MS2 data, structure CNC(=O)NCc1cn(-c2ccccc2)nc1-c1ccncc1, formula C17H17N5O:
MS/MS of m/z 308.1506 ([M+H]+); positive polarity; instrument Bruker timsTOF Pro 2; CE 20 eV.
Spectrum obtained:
222.1031 [100%] = C14H12N3+
234.1030 [35%] = C15H12N3+
277.1083 [11%] = C16H13N4O+
308.1506 [54%] = C17H18N5O+
Collision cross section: 178.3
